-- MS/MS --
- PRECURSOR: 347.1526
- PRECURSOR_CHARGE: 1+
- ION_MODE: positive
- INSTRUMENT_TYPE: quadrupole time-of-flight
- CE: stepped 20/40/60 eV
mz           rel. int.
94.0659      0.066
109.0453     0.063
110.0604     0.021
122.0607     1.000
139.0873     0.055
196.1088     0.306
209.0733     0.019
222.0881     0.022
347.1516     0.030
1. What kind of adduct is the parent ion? [M+H]+
2. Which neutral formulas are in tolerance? C14H28F2O3S2 (+1.5 ppm), C17H19FN4O3 (+3.5 ppm), C17H19F5N2 (-4.4 ppm), C22H19FN2O (-8.1 ppm); 69 CHNOPSFCl formulas within 10 ppm
3. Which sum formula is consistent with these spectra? C17H19FN4O3
4. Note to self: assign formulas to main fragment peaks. 109.0453 C7H6F+
5. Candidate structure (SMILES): COc1ccc(CNC(=O)CNC(=O)NCc2ccc(F)cc2)cn1
